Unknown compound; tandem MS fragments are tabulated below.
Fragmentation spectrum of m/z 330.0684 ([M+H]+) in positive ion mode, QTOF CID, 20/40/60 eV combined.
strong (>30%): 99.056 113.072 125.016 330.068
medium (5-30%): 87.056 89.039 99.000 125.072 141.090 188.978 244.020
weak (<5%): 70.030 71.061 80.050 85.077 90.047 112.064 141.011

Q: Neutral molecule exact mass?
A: 329.0601
Q: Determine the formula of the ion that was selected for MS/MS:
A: C13H17ClN3O3S+
Q: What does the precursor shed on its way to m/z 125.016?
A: C6H11N3O3S
Q: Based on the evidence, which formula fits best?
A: C13H16ClN3O3S
Q: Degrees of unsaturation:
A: 7
Q: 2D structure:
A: Cc1cccc(Cl)c1S(=O)(=O)N1CC(N2CCNC2=O)C1
